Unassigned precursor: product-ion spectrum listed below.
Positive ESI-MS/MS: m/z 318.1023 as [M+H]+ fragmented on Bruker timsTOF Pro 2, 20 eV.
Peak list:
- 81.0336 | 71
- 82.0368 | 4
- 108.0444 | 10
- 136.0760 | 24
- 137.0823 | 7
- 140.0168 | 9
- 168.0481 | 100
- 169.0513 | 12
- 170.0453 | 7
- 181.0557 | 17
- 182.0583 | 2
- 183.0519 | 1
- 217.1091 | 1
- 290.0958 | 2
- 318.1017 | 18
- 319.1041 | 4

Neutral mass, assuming [M+H]+: 318.1023 - 1.0073 = 317.0950 Da.
Elemental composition C14H15N5O2S (+1.2 ppm, RDBE 10), picked from 54 formulas within 10 ppm.
Annotated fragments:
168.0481 C8H10NOS+, loss of C6H6N4O
140.0168 C6H6NOS+, loss of C8H10N4O
136.0760 C8H10NO+, loss of C6H6N4OS
108.0444 C6H6NO+, loss of C8H10N4OS
81.0336 C5H5O+, loss of C9H11N5OS
Product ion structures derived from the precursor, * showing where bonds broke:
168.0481 *SCc1ccc(OCC)cn1
140.0168 *Oc1ccc(CS*)nc1
136.0760 *Cc1ccc(OCC)cn1
81.0336 *Cc1ccco1
Compound: CCOc1ccc(CSc2nnnn2Cc2ccco2)nc1; Formula: C14H15N5O2S
